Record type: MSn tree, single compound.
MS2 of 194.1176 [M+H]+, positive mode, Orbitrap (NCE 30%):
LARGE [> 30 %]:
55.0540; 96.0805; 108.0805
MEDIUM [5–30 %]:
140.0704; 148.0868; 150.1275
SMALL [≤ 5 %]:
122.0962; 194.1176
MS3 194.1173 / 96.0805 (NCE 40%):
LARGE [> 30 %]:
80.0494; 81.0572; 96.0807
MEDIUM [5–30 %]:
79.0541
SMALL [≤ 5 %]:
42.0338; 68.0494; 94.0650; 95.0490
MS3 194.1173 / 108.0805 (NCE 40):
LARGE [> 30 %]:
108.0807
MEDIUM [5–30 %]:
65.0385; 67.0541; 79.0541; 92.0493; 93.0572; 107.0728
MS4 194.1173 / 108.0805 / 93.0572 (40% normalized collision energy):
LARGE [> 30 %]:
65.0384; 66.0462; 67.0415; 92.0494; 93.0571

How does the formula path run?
C11H16NO2+, minus C5H6O2 gives C6H10N+
C11H16NO2+, minus C4H6O2 gives C7H10N+, minus CH3 gives C6H7N+
Based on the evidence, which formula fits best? C11H15NO2. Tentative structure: Cc1cc(C(=O)O)c(C)n1CC1CC1.
